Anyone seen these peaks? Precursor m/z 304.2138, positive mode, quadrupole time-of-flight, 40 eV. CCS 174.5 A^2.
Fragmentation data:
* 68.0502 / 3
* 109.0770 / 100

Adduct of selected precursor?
[M+H]+
Lost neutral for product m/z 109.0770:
C10H17N3O
Formula:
C16H25N5O
Putative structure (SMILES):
CCc1nnc(C2CCCN(Cc3cnn(C)c3C)C2C)o1
